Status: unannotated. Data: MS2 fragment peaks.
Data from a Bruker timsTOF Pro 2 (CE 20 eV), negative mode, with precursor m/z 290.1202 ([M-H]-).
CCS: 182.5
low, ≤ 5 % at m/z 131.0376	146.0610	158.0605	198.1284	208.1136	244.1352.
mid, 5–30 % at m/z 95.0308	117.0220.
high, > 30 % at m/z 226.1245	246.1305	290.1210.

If [M-H]- is correct, the neutral compound is 290.1202 + 1.0073 = 291.1275 Da.
Taking C16H18FNO3 from the 22 candidates at 10 ppm (+1.4 ppm error, RDBE 8).
Top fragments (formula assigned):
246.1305 C15H17FNO-, loss of carbon dioxide (CO2)
226.1245 C12H17FNO2-, loss of C4O
146.0610 C9H8NO-, loss of C7H9FO2
117.0220 C7H3NO-, loss of C9H14FO2
95.0308 C6H4F-, loss of C10H13NO3
Cleaved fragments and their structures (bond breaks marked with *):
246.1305 *c1ccc(C(=O)NCCCC2C=CCC2)c(F)c1
95.0308 *c1ccc(*)c(F)c1
Answer: C16H18FNO3, O=C(O)c1ccc(C(=O)NCCCC2C=CCC2)c(F)c1
